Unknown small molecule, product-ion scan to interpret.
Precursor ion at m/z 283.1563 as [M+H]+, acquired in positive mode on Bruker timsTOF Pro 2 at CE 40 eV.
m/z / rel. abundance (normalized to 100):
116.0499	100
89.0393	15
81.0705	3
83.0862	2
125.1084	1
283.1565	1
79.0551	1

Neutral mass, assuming [M+H]+: 283.1563 - 1.0073 = 282.1490 Da.
Of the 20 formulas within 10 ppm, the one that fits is C16H18N4O (+3.4 ppm, RDBE 10).
Formulas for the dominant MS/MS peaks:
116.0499 C8H6N+, loss of C8H13N3O
89.0393 C7H5+, loss of C9H14N4O
Proposed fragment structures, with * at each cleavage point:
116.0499 *Cc1cccc(C#N)c1
89.0393 *Cc1cccc(*)c1
We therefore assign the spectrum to N#Cc1cccc(CNc2nnc(C3CCCCC3)o2)c1, a compound of formula C16H18N4O.
